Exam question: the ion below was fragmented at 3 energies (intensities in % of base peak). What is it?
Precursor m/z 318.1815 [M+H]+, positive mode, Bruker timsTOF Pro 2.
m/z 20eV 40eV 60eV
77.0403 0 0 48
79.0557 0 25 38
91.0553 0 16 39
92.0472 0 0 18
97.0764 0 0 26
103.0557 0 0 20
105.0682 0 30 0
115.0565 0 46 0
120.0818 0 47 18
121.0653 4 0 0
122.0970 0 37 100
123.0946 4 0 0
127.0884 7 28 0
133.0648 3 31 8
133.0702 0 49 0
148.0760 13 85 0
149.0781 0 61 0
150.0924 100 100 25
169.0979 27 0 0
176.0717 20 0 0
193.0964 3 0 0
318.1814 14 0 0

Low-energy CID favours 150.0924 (C9H12NO+), whereas high-energy CID favours 122.0970 (C8H12N+).
Formula	C17H23N3O3
Name	N-(1-acetylpiperidin-4-yl)-5-(furan-2-yl)-1,2,3,6-tetrahydropyridine-1-carboxamide
Smiles	C1(NC(=O)N2CCC=C(c3ccco3)C2)CCN(C(C)=O)CC1
